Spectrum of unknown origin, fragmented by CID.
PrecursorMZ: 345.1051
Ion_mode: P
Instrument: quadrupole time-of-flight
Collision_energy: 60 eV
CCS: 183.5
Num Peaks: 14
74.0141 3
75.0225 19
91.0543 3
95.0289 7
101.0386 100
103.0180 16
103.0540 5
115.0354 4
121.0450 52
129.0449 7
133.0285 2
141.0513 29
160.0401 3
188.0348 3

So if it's [M+H]+, the molecule itself is 345.1051 - 1.0073 = 344.0978 Da.
92 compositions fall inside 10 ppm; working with C18H14F2N2O3 (+1.7 ppm; RDBE 12).
Peak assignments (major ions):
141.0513 C8H7F2+, loss of C10H8N2O3
121.0450 C8H6F+, loss of C10H9FN2O3
103.0180 C7H3O+, loss of C11H12F2N2O2
101.0386 C8H5+, loss of C10H10F2N2O3
75.0225 C6H3+, loss of C12H12F2N2O3
Which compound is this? N-[1-(2,4-difluorophenyl)ethyl]-2-methyl-1,3-dioxo-2,3-dihydro-1H-isoindole-5-carboxamide, C18H14F2N2O3, SMILES N(C(=O)c1ccc2c(c1)C(=O)N(C)C2=O)C(C)c1ccc(F)cc1F.
